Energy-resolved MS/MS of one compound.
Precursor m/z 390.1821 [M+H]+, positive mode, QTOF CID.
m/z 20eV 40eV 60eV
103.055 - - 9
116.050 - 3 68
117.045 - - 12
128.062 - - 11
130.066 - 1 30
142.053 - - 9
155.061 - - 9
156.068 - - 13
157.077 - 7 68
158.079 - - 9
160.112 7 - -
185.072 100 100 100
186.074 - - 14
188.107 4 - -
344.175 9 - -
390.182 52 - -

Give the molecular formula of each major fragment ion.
185.072 C11H9N2O+; 157.077 C10H9N2+; 156.068 C10H8N2+; 130.066 C9H8N+; 128.062 C10H8+; 116.050 C8H6N+
Chemical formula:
C23H23N3O3
Top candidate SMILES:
c1ccc(C2(C(=O)O)CCN(C(=O)c3ccc(-n4nccc4C)cc3)CC2)cc1
